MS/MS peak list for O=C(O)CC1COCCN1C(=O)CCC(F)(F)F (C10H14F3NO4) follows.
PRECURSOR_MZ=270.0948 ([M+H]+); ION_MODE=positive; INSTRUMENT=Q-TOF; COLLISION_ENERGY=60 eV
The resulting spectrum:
m/z 68.9952 : 6.4% (CF3+), 77.0206 : 56.8% (C3H3F2+), 86.0610 : 100.0% (C4H8NO+), 97.0269 : 20.3% (C3H4F3+), 125.0218 : 5.8% (C4H4F3O+)
Collision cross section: 148.9
